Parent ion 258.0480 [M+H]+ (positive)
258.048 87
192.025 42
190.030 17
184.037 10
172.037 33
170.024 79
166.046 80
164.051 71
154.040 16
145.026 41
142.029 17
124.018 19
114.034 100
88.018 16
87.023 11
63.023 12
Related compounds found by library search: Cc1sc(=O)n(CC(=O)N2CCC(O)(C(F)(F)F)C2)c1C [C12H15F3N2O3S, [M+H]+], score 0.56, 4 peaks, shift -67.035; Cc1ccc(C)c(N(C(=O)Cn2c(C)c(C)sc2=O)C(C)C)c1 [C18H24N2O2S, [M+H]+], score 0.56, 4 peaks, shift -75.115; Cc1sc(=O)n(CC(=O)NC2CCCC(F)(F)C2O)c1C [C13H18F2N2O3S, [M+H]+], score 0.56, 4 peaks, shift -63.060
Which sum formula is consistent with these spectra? C10H6F3N3O2
Functional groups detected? carboxylic acid, benzene ring, trifluoromethyl
Structure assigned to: 1-[2-(trifluoromethyl)phenyl]-1H-1,2,3-triazole-4-carboxylic acid
Structure, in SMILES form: O=C(O)c1cn(-c2ccccc2C(F)(F)F)nn1
Which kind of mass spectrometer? Orbitrap ID-X, MSn scans merged into one pseudo-MS2
Collision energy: merged NCE 15/20/30/40/60
